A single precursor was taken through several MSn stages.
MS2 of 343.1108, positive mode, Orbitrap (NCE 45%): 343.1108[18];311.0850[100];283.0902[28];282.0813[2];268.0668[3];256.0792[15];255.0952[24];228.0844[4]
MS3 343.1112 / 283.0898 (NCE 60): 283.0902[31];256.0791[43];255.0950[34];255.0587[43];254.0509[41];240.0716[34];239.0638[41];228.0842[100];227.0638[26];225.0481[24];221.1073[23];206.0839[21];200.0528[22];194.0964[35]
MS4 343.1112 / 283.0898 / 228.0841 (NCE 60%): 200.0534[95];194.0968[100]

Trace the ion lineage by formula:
C18H19N2O3S+, minus C2H4O2 gives C16H15N2OS+, minus C2HNO gives C14H14NS+
Adduct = [M+H]+
Formula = C18H18N2O3S
Smiles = c1cc(-c2c3c(nc4sc(C(=O)OC)c(N)c24)CCCC3)oc1C
